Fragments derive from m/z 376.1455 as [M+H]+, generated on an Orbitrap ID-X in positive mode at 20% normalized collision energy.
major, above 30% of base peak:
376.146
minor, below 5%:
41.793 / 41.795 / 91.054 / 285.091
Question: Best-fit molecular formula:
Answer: C22H18FN3O2
Question: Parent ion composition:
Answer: C22H19FN3O2+
Question: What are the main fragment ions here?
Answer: 91.054 C7H7+
Question: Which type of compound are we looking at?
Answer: Diazanaphthalenes / Benzodiazines
Question: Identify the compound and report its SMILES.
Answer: Cc1cc(F)c(Nc2ncnc3cc(OCc4ccccc4)ccc23)cc1O
